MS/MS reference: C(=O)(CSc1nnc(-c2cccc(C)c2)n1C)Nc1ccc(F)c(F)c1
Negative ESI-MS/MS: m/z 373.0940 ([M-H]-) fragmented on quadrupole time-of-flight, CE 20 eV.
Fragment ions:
{"mz": [184.9869, 199.9965, 204.0600, 218.0740, 299.1113, 373.0938], "h": [85, 48, 999, 27, 850, 881]}
